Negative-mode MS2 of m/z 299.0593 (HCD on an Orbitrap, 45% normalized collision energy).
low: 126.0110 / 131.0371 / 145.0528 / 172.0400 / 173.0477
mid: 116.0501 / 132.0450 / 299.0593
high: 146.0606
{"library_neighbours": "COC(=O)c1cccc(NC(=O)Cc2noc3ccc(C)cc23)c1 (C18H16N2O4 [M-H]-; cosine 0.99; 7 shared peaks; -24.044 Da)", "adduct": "[M-H]-", "neutral_mass": "300.0666", "formula": "C16H13ClN2O2", "fragments": "146.0606 C9H8NO-; 132.0450 C8H6NO-; 116.0501 C8H6N-", "groups": "amide; benzene ring; aryl chloride", "smiles": "Cc1cccc2c(CC(=O)Nc3ccc(Cl)cc3)noc12"}
